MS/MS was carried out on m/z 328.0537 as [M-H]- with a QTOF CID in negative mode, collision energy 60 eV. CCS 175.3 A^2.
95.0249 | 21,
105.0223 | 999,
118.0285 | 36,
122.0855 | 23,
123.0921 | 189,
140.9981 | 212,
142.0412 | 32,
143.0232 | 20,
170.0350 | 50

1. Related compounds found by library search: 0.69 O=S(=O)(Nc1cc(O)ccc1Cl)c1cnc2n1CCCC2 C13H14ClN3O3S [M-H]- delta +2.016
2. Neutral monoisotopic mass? 329.0601
3. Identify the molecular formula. C13H16ClN3O3S
4. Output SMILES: c1cc(Cl)c(NS(=O)(=O)c2cn(CC(C)C)cn2)cc1O
